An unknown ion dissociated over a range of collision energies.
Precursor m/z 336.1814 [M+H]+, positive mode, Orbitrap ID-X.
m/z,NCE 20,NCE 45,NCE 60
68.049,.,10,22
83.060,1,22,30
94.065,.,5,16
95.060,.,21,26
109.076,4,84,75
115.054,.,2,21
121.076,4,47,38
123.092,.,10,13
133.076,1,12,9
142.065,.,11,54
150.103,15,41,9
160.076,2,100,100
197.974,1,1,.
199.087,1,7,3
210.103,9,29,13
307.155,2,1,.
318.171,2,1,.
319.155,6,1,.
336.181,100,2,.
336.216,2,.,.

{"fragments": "210.103 C13H12N3+, 150.103 C8H12N3+, 142.065 C10H8N+, 133.076 C8H9N2+, 123.092 C7H11N2+, 121.076 C7H9N2+, 109.076 C6H9N2+, 95.060 C5H7N2+", "formula": "C19H21N5O", "smiles": "Cc1cc(C(=O)N2CC(N)C(c3cn(C)cn3)C2)nc2ccccc12"}
